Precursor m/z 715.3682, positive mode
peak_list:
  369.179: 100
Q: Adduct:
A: [2M+Na]+
Q: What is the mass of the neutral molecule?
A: 346.1893
Q: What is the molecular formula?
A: C19H26N2O4
Q: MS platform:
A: Bruker timsTOF Pro 2
Q: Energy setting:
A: stepped 20/40/60 eV
Q: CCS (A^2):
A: 278.6
